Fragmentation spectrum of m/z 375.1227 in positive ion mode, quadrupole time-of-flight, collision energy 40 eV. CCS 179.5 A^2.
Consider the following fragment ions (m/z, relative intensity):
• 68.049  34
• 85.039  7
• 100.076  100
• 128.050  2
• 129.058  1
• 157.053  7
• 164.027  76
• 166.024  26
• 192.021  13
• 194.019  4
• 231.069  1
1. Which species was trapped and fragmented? [M+H]+
2. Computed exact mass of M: 374.1146
3. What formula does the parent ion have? C18H20ClN4O3+
4. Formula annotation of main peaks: 192.021 C10H7ClNO+; 164.027 C9H7ClN+; 100.076 C5H10NO+; 85.039 C3H5N2O+; 68.049 C4H6N+
5. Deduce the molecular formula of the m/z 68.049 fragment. C4H6N+
6. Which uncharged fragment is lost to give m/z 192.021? C8H13N3O2
7. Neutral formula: C18H19ClN4O3
8. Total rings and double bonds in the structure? 11
9. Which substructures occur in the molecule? amide; methoxy; benzene ring; indole; pyrrolidine; aryl chloride
10. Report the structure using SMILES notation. COC1CC(c2nnc(C)o2)N(C(=O)Cc2c[nH]c3cc(Cl)ccc23)C1
